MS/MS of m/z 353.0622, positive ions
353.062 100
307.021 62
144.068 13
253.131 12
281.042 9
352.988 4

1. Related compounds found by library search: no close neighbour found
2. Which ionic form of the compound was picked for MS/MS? [M+H]+
3. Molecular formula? C15H16N2O4S2
4. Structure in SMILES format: CCOC(=O)NS(=O)(=O)c1cnccc1Sc1cccc(C)c1
5. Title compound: ethyl {4-[(3-methylphenyl)sulfanyl]-3-pyridinyl}sulfonylcarbamate
6. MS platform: Orbitrap ID-X
7. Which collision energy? NCE 20%
